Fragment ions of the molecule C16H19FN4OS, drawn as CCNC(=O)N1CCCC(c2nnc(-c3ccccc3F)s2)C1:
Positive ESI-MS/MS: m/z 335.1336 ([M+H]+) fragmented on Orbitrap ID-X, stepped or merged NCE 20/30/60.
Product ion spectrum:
#	peak_mz	relative abundance
1	139.0010	9
2	219.0386	4
3	235.0697	24
4	245.0542	6
5	247.0697	21
6	264.0964	21
7	290.0758	100
8	335.1335	37
